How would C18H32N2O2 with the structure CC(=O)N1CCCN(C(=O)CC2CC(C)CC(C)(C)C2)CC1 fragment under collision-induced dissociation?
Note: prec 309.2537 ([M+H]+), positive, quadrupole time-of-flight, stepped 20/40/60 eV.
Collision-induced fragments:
mz = { 81.0700,83.0857,84.0819,100.0760,101.1076,123.1172,126.0915,143.1186,309.2540 };
abundance = { 4,6,3,28,19,9,3,100,22 };
assignment = ["C6H9+","C6H11+","C5H10N+","C5H10NO+","C5H13N2+","C9H15+","C7H12NO+","C7H15N2O+","C18H33N2O2+"]
Collision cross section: 177.3
